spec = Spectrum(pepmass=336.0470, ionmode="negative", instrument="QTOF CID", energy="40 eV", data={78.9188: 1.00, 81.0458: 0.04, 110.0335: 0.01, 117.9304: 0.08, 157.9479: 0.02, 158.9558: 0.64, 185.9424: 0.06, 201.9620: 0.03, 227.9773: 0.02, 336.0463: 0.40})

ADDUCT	[M-H]-
FORMULA	C13H16BrN5O
SMILES	Cc1n[nH]c(C(=O)N2CCCC2c2cnn(C)c2)c1Br
